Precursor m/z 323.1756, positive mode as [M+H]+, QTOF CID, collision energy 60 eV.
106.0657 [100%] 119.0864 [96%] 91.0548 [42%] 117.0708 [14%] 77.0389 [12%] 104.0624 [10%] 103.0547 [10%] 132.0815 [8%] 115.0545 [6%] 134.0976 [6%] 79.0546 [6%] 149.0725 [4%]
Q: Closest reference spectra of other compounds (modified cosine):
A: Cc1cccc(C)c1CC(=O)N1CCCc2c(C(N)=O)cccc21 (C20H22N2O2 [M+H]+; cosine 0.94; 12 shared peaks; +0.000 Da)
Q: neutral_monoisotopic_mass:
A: 322.1681
Q: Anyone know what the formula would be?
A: C20H22N2O2
Q: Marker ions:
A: 91.0548 = benzyl/tropylium; 77.0389 = phenyl
Q: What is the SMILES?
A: Cc1ccc(C)c(CC(=O)N2CCCc3c(C(N)=O)cccc32)c1
